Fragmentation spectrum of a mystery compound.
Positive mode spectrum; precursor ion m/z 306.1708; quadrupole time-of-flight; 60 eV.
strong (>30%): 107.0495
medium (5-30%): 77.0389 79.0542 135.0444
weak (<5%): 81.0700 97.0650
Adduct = [M+H]+
Neutral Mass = 305.1627
Precursor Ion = C17H24NO4+
Fragments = 135.0444 C8H7O2+; 107.0495 C7H7O+; 77.0389 C6H5+
Diagnostic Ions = 77.0389 = phenyl
Formula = C17H23NO4
Rdbe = 7
Groups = carboxylic acid; amide; benzene ring
Smiles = CN(Cc1ccc(C(=O)O)cc1)C(=O)CCC1CCCCO1
Name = 4-{[N-methyl-3-(oxan-2-yl)propanamido]methyl}benzoic acid
